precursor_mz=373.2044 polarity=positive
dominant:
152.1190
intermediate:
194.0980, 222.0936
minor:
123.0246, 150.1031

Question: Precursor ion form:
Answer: [M+H]+
Question: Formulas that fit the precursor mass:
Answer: C20H25FN4O2 (+2.6 ppm), C13H33N4O4PS (+3.0 ppm), C13H22F2N10O (+6.7 ppm), C17H26F6N2 (-7.8 ppm), C10H29FN10S2 (-8.3 ppm); 63 CHNOPSFCl formulas within 10 ppm
Question: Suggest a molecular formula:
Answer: C20H25FN4O2
Question: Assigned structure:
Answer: CC(C)C(NC(=O)c1ccccc1F)C(=O)N1CCC(c2ccn[nH]2)CC1
Question: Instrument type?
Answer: Bruker timsTOF Pro 2
Question: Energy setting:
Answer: 20 eV
Question: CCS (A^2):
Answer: 187.8
